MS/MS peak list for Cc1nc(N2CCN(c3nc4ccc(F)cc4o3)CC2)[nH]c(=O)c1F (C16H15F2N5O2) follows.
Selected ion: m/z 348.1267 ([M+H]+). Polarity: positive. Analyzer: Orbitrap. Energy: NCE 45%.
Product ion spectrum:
strong (>30%): 170.0723 179.0614 196.0879
medium (5-30%): 153.0457 197.0830
weak (<5%): 127.0301 128.0505 152.0504 305.0842 348.1255
